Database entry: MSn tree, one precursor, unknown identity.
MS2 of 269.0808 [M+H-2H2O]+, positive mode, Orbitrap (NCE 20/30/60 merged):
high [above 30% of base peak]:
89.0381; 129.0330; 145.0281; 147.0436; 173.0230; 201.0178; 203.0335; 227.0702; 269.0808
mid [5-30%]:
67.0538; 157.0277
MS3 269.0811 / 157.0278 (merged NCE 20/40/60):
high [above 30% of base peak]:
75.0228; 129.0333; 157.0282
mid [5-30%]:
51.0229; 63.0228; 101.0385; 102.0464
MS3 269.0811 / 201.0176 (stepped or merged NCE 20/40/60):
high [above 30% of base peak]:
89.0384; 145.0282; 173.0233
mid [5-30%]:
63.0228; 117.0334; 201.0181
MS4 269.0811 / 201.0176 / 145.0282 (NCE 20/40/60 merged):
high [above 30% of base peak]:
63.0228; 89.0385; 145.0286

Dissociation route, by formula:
C16H13O4+, minus C6H8O2 gives C10H5O2+
C16H13O4+, minus C5H8 gives C11H5O4+, minus C2O2 gives C9H5O2+
Formula	C16H16O6
Class	Coumarins and derivatives / Furanocoumarins
Name	Heraclenol
Smiles	CC(C)(O)C(O)COc1c2occc2cc2ccc(=O)oc12
